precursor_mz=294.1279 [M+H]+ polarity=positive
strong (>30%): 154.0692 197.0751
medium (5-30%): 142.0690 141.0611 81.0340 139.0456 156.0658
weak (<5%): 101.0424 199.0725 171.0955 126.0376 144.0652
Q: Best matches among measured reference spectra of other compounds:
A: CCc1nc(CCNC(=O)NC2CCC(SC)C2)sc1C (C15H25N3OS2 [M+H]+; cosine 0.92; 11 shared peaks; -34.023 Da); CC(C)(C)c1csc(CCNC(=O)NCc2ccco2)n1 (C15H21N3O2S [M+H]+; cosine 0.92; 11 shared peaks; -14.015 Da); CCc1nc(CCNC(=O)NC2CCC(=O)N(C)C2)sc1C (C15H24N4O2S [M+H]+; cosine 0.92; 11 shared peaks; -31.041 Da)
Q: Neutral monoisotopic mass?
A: 293.1198
Q: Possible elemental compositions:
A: C11H20FN3O3S (-1.1 ppm), C14H19N3O2S (+2.8 ppm), C11H17F2N3O4 (+6.5 ppm), C9H19F4N3OS (+7.3 ppm), C8H19ClF3N5O (-8.2 ppm); 27 CHNOPSFCl formulas within 10 ppm
Q: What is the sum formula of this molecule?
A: C14H19N3O2S
Q: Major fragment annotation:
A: 197.0751 C9H13N2OS+, 154.0692 C8H12NS+, 142.0690 C7H12NS+, 141.0611 C7H11NS+, 139.0456 C7H9NS+, 81.0340 C5H5O+
Q: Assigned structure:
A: CCc1nc(CCNC(=O)NCc2ccco2)sc1C
Q: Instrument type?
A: Bruker timsTOF Pro 2
Q: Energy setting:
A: 40 eV
Q: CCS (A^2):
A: 168.1
